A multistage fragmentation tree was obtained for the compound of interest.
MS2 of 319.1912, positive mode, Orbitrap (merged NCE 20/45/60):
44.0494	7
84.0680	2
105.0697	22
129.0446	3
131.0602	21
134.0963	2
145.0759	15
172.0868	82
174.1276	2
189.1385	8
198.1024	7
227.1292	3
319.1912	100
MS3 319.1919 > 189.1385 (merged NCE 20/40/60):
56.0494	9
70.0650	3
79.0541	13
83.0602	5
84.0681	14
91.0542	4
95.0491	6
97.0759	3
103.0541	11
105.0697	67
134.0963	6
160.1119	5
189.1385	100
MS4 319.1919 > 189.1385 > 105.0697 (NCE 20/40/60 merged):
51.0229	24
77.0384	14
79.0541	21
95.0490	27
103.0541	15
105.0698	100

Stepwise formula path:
C20H23N4+ -(C8H6N2)-> C12H17N2+ -(C4H8N2)-> C8H9+
{"adduct": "[M+H]+", "formula": "C20H22N4", "smiles": "c1ccc(CCN2CCN(c3ncnc4ccccc34)CC2)cc1"}
